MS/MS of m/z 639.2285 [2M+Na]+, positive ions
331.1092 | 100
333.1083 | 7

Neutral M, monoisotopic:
308.1195
Neutral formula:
C15H20N2O3S
Instrument:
Bruker timsTOF Pro 2
Collision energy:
40 eV
Collision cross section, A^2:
253.4
